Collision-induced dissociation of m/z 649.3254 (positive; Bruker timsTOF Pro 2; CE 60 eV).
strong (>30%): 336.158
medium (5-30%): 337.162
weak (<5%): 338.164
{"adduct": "[2M+Na]+", "formula": "C19H23NO3"}
